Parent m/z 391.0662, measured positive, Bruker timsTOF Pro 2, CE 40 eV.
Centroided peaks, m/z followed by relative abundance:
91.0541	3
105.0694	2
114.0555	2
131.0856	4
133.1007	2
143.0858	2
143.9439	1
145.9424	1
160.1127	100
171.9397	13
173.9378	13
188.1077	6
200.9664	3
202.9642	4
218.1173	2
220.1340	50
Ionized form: [M+H]+. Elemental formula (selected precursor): C18H20BrN2O3+. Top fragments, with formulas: 220.1340 C13H18NO2+, 188.1077 C12H14NO+, 171.9397 C5H3BrNO+, 160.1127 C11H14N+, 131.0856 C10H11+. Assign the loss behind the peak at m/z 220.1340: C5H2BrNO. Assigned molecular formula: C18H19BrN2O3. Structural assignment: COC(=O)C1(c2ccccc2)CCN(C(=O)c2cc(Br)c[nH]2)CC1.
